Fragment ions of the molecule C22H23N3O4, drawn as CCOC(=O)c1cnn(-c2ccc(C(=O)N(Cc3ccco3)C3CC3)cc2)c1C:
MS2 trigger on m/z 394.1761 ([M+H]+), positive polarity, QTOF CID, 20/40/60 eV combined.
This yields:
#mz	Abund
81.034	40
155.061	8
157.075	5
158.085	5
185.071	4
201.066	12
202.074	20
229.061	59
230.105	14
257.092	68
394.177	100
CCS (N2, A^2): 206.2
